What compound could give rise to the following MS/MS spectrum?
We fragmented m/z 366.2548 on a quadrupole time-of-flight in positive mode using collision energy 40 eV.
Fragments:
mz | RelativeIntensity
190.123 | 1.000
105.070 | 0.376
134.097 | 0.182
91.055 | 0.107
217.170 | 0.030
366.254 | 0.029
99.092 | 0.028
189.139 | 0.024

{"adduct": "[M+H]+", "neutral_mass": "365.2467", "precursor_ion": "C23H32N3O+", "fragments": "217.170 C14H21N2+; 190.123 C12H16NO+; 134.097 C9H12N+; 105.070 C8H9+; 91.055 C7H7+", "diagnostic_ions": "91.055 = benzyl/tropylium", "formula": "C23H31N3O", "rdbe": "10", "smiles": "Cc1ccc(CC(=O)NCCCN2CCN(Cc3ccccc3)CC2)cc1", "name": "N-[3-(4-benzylpiperazin-1-yl)propyl]-2-(4-methylphenyl)acetamide"}
